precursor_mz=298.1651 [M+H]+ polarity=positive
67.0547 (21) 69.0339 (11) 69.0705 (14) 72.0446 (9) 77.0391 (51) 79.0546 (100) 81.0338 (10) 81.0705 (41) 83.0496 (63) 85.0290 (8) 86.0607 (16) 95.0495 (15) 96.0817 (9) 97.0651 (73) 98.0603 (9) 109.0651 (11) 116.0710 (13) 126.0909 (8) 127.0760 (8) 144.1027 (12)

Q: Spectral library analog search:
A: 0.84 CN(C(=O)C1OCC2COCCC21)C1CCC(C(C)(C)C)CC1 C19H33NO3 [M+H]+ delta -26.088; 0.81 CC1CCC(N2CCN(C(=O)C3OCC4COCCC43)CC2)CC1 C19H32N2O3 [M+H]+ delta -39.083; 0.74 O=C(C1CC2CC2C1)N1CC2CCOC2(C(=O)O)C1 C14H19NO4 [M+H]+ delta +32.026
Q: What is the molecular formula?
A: C15H23NO5
Q: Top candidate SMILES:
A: O=C(C1OCC2COCCC21)N1CCOCC12CCOC2
Q: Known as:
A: 6-{hexahydro-1H-furo[3,4-c]pyran-1-carbonyl}-2,9-dioxa-6-azaspiro[4.5]decane
Q: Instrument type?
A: Bruker timsTOF Pro 2
Q: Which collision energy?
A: 60 eV
Q: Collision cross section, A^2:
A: 165.5
